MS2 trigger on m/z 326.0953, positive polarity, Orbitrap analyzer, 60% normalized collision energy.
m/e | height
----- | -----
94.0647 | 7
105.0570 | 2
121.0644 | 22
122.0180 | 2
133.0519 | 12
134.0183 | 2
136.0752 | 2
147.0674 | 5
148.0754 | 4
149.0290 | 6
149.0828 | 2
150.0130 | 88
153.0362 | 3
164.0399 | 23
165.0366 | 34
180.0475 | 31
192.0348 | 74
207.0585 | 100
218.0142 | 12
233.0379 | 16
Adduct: [M+H]+
Formula: C17H15N3O2S
Name: 1-(4-(4-methoxyphenyl)thiazol-2-yl)-3-phenylurea
Smiles: COc1ccc(-c2csc(NC(=O)Nc3ccccc3)n2)cc1
